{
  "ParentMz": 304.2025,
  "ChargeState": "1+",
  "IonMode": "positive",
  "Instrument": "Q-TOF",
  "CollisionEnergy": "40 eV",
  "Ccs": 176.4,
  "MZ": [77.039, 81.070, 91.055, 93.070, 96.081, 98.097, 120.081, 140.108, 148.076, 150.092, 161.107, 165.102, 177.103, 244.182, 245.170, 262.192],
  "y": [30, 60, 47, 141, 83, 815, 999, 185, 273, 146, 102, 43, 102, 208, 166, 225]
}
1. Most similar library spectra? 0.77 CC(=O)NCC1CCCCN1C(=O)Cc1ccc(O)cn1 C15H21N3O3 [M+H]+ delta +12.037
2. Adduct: [M+H]+
3. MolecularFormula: C17H25N3O2
4. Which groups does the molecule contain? amide, pyridine, piperidine
5. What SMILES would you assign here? CC(=O)N1CCCC(CNC(=O)c2ccc(C(C)C)cn2)C1
